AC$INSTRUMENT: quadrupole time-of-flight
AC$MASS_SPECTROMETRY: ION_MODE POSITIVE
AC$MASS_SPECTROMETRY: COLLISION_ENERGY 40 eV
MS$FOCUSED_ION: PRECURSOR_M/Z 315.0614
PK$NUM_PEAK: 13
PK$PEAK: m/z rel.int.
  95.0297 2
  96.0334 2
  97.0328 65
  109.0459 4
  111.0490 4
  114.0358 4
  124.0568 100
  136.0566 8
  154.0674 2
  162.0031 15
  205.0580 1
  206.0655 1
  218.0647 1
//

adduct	[M+H]+
formula	C13H12F2N2O3S
smiles	O=S(=O)(c1cncc(F)c1)N(CCO)c1cccc(F)c1
